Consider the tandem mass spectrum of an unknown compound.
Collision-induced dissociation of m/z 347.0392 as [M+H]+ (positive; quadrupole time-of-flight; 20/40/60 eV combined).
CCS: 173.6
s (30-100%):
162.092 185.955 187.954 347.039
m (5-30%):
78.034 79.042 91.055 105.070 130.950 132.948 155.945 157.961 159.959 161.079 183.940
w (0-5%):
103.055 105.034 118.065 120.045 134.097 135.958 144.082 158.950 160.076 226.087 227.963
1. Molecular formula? C16H15BrN2O2
2. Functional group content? amide; benzene ring; pyridine; morpholine; aryl bromide
3. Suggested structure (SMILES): O=C(c1cncc(Br)c1)N1CCOC(c2ccccc2)C1
